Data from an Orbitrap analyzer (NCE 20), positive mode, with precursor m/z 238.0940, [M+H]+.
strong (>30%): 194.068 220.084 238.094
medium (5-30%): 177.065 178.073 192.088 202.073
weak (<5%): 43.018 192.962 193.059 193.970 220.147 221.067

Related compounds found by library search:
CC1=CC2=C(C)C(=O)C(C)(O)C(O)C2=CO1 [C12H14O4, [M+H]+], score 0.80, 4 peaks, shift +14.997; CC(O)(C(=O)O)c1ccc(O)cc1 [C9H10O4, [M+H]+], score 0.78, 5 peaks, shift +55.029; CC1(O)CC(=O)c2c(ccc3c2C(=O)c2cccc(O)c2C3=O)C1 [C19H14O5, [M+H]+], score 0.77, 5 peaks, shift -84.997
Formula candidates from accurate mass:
C9H11N5O3 (+2.3 ppm), C6H12FN5O4 (-2.6 ppm), C7H13F2N5S (+3.2 ppm), C7H16N3O4P (-4.7 ppm); 5 CHNOPSFCl formulas within 5 ppm
Which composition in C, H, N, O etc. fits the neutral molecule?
C9H11N5O3
Assign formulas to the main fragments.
220.084 C9H10N5O2+, 202.073 C9H8N5O+, 194.068 C7H8N5O2+, 192.088 C8H10N5O+, 178.073 C7H8N5O+
Neutral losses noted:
H2O (water) to 220.084; H4O2 (two waters) to 202.073
Proposed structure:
CC(O)C(O)c1cnc2[nH]c(N)nc(=O)c2n1
